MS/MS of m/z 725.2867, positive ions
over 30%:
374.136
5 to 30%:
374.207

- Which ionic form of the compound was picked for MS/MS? [2M+Na]+
- Neutral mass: 351.1471
- Identify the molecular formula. C21H21NO4
- Which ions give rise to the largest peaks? 374.136 C21H21NNaO4+
- Instrument: Bruker timsTOF Pro 2
- Energy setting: 60 eV
- Collision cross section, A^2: 265.9
